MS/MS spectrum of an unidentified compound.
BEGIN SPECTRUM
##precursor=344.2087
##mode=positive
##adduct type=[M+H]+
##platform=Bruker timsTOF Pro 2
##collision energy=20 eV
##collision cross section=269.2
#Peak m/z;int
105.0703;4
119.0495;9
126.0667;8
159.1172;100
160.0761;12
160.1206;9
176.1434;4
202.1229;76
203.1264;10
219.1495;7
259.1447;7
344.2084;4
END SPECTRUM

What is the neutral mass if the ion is [M+H]+? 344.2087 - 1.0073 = 343.2014 Da.
Exam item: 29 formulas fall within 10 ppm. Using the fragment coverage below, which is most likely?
C9H27FN9O2P +1.4 ppm, 92%
C18H25N5O2 +1.7 ppm, 96%
C13H26ClN9 +4.2 ppm, 89%
C13H23F2N9 -8.8 ppm, 78%
C16H24F3N5 +8.9 ppm, 78%
The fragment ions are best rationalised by C18H25N5O2 (delta +1.7 ppm, RDBE 9).
Explaining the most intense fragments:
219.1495 C13H19N2O+, loss of C5H7N3O
202.1229 C13H16NO+, loss of C5H10N4O
176.1434 C12H18N+, loss of C6H8N4O2
160.0761 C10H10NO+, loss of C8H16N4O
159.1172 C12H15+, loss of C6H11N5O2
126.0667 C5H8N3O+, loss of C13H18N2O
105.0703 C8H9+, loss of C10H17N5O2
Substructures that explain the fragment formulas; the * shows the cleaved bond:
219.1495 *NC(=O)N1CC(c2ccc(C)cc2)CC1C
202.1229 *C(=O)N1CC(c2ccc(C)cc2)CC1C
176.1434 *N1CC(c2ccc(C)cc2)CC1C
159.1172 *CC(CC(*)C)c1ccc(C)cc1
What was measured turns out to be Cc1ccc(C2CC(C)N(C(=O)NCc3nc(N(C)C)no3)C2)cc1, i.e. C18H25N5O2.
